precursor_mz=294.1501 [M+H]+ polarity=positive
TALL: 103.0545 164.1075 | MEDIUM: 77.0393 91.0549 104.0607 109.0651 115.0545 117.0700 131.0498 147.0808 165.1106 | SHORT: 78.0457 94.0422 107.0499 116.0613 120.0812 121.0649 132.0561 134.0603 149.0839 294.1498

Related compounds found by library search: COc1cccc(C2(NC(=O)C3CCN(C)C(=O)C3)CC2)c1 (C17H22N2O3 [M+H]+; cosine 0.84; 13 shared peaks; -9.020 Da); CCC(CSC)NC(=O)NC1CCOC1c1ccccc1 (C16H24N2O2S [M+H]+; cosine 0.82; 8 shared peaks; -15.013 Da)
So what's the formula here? C19H19NO2
Formula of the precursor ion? C19H20NO2+
Connectivity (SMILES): COc1ccc(C2(NC(=O)C3Cc4ccccc43)CC2)cc1
Instrument: Bruker timsTOF Pro 2
Energy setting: 20/40/60 eV combined
